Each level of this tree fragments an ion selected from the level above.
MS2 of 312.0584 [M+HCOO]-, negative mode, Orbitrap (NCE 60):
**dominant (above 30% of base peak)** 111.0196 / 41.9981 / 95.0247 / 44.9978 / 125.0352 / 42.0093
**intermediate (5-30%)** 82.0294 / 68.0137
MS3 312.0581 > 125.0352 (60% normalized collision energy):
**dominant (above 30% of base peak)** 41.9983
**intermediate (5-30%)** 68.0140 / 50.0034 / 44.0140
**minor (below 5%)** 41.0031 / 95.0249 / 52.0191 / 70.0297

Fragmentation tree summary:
C10H10N5O7- -(C5H5N3O5)-> C5H5N2O2-
Q: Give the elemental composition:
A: C9H9N5O5
Q: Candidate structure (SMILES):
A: O1C2C(Oc3nc(=O)ccn32)C(O)C1(CO)N=[N+]=[N-]
